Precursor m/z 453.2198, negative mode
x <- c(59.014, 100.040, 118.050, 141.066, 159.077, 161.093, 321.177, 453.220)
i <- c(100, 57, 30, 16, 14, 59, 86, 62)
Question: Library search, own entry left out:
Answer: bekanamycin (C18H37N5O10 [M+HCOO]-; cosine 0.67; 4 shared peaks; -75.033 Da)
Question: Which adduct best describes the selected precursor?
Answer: [M-H]-
Question: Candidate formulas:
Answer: C28H35ClO3 (-0.9 ppm), C17H34N4O10 (-0.9 ppm), C18H32F6N2O4 (+1.0 ppm), C16H33Cl2FN10 (+4.4 ppm); 72 CHNOPSFCl formulas within 5 ppm
Question: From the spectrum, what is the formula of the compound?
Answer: C17H34N4O10
Question: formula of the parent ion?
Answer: C17H33N4O10-
Question: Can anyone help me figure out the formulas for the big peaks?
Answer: 321.177 C12H25N4O6-, 161.093 C6H13N2O3-, 118.050 C4H8NO3-, 100.040 C4H6NO2-, 59.014 C2H3O2-
Question: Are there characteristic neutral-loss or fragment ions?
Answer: 59.014 = acetate or sugar cross-ring ion
Question: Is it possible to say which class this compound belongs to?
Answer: Organic oxygen compounds > Organooxygen compounds > Carbohydrates and carbohydrate conjugates
Question: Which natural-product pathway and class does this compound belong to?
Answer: Carbohydrates > Polyols
Question: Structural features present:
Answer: alcohol; primary amine; glycoside
Question: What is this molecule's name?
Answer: ribostamycin
Question: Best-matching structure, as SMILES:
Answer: NCC1OC(OC2C(N)CC(N)C(O)C2OC2OC(CO)C(O)C2O)C(N)C(O)C1O
Question: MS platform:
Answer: Orbitrap ID-X
Question: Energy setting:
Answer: stepped or merged NCE 20/30/60
